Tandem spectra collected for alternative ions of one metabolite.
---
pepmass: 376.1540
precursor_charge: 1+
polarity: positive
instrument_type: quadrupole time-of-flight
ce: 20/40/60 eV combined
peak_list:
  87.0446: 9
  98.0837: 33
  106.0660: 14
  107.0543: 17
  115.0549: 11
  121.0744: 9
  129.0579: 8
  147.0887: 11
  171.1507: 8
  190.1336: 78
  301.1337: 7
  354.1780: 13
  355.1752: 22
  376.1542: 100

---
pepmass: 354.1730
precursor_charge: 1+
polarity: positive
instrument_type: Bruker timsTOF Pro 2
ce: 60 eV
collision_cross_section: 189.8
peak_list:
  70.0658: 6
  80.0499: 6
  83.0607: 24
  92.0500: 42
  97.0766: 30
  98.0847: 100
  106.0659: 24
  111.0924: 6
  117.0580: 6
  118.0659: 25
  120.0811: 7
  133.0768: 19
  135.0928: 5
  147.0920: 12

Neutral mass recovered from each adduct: 353.1648 from 376.1540 as [M+Na]+; 353.1657 from 354.1730 as [M+H]+.
{"formula": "C19H20FN5O", "fragments": "from the [M+H]+ precursor, 147.0920 C9H11N2+; 98.0847 C5H10N2+; 97.0766 C5H9N2+; 92.0500 C6H6N+; 83.0607 C4H7N2+", "smiles": "Fc1ccc(-c2noc(CN3CCN(Cc4ccccn4)CC3)n2)cc1"}
